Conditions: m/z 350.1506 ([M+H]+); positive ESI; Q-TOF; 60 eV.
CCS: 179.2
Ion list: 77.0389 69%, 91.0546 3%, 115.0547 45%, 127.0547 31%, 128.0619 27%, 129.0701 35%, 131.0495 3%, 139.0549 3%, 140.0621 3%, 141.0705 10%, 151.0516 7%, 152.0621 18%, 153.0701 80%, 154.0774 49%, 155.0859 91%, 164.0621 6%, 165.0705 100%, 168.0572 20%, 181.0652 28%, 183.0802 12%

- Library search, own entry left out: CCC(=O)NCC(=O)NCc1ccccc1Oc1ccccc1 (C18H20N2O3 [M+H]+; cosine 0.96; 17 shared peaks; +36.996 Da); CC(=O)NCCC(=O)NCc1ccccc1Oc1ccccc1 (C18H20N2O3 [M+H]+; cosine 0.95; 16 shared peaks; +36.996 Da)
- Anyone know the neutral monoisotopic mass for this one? 349.1426
- Neutral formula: C20H19N3O3
- Elemental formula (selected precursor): C20H20N3O3+
- Determine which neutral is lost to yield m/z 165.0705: C7H11N3O3
- Diagnostic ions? 91.0546 = benzyl/tropylium, 77.0389 = phenyl
- Determine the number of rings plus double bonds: 13
- Predicted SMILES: c1ccc(Oc2ccccc2CNC(=O)c2c(C)c(C)n[nH]c2=O)cc1
